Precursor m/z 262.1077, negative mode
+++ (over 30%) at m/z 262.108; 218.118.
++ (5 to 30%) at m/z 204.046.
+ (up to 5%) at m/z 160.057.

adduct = [M-H]-
formula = C14H17NO4
fragments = 218.118 C13H16NO2-
smiles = O=C(O)C1CC2CCCCC2N1C(=O)c1ccco1
instrument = Orbitrap ID-X
collision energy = 20% (normalized)
